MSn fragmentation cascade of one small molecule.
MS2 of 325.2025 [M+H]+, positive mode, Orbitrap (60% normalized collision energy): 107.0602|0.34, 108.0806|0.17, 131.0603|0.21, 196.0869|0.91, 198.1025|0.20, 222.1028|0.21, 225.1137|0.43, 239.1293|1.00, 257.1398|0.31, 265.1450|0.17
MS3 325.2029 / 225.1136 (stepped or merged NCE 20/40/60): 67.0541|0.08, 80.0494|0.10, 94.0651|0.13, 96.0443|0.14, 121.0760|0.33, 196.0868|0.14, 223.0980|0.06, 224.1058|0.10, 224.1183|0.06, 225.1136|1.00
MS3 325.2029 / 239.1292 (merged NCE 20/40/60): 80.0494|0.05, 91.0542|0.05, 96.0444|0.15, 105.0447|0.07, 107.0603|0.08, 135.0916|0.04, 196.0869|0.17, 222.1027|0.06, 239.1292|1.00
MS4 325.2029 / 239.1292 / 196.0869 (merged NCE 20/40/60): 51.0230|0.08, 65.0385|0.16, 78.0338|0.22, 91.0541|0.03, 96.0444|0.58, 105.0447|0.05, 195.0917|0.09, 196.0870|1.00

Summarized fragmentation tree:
C19H25N4O+, minus C6H12O gives C13H13N4+
C19H25N4O+, minus C5H10O gives C14H15N4+, minus C2H5N gives C12H10N3+
Q: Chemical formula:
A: C19H24N4O
Q: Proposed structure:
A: CC(C)C1CN(c2nc(-c3ccccn3)nc3c2CCC3)CCO1
